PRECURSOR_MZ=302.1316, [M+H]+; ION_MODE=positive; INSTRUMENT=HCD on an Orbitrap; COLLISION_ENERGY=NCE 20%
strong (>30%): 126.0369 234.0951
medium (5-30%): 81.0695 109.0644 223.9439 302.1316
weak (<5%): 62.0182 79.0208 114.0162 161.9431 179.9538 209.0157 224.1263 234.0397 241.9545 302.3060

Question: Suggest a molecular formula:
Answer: C16H19N3OS
Question: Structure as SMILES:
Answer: O=C(NCC(c1ccsc1)n1cccn1)C1CC=CCC1
